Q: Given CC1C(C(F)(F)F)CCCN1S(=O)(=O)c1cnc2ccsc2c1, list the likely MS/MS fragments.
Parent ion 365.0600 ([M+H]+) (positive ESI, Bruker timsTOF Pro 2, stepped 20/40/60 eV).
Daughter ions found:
m/z = 365.061, 166.085, 136.022, 135.015, 199.984, 152.017, 124.023, 151.010
intensity = 100, 49, 35, 29, 11, 10, 7, 5
CCS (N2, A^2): 178.0
